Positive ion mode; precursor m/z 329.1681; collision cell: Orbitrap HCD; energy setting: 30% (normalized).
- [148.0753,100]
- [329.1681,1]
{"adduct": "[M+H]+", "neutral_mass": "328.1609", "formula": "C19H24N2OS", "fragments": "148.0753 C9H10NO+", "smiles": "CN(C)c1ccc(C(=O)NCC2(c3cccs3)CCCC2)cc1"}
